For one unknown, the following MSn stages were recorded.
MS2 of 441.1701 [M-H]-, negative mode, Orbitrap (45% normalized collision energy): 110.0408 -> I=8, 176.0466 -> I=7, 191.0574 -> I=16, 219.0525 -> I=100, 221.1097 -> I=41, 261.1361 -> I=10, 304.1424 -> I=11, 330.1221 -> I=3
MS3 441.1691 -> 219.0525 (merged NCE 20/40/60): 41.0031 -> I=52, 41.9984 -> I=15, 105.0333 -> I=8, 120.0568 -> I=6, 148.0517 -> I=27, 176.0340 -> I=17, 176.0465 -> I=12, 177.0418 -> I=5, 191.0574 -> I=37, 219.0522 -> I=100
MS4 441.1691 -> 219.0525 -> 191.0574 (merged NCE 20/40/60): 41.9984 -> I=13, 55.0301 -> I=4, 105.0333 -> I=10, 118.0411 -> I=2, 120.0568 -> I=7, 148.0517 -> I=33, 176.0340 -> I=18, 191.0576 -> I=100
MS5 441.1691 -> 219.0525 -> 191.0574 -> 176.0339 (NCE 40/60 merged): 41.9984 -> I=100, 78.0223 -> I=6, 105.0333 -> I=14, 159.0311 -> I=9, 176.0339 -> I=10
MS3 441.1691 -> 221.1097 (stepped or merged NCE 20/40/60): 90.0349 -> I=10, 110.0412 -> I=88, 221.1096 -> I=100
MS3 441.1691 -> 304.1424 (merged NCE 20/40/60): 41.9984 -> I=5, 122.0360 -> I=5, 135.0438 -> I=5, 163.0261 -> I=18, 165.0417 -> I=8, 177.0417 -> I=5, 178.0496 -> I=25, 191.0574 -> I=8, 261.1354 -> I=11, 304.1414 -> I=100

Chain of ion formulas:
C21H22FN6O4- -(C12H15FN2O)-> C9H7N4O3- -(CO)-> C8H7N4O2- -(CH3)-> C7H4N4O2-
C21H22FN6O4- -(C9H8N4O3)-> C12H14FN2O-
Write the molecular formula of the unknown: C21H23FN6O4
Resolved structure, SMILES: Cn1c(=O)[nH]c(=O)c2[nH]c(CCC(=O)N3CCC(C(=O)Nc4cccc(F)c4)CC3)nc21
